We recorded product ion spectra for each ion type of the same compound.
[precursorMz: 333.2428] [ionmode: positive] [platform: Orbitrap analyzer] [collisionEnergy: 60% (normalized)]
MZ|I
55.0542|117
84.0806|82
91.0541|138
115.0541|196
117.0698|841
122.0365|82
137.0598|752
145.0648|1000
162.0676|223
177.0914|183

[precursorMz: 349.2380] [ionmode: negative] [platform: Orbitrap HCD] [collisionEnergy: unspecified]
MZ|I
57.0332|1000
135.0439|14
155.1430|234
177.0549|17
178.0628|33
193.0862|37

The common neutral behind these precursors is 350.2461 from 333.2428 as [M+H-H2O]+; 350.2453 from 349.2380 as [M-H]-.
formula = C21H34O4
fragments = from the [M-H]- precursor, 193.0862 C11H13O3-; 178.0628 C10H10O3-; 155.1430 C10H19O-
class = Phenols / Methoxyphenols
np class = Polyketides > Aromatic polyketides
smiles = CCCCCCCCCC(O)CC(=O)CCc1ccc(O)c(OC)c1
main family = Zingiberaceae
